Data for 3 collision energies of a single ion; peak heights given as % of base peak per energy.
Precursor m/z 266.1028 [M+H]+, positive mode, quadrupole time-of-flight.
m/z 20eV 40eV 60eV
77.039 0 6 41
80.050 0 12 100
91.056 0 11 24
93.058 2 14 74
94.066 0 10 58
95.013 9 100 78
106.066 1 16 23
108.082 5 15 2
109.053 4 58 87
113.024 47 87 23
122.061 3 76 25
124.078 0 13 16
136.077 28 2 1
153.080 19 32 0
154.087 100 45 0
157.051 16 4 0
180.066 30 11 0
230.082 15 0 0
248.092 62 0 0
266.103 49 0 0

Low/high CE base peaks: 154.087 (C8H12NO2+) / 80.050 (C5H6N+).
Fragments: 248.092 C13H14NO4+, 230.082 C13H12NO3+, 180.066 C9H10NO3+, 157.051 C7H9O4+, 154.087 C8H12NO2+, 153.080 C8H11NO2+, 136.077 C8H10NO+, 124.078 C7H10NO+
Formula: C13H15NO5
Smiles: N1(C(=O)C2(C(=O)O)CC2)CCOC(c2ccco2)C1
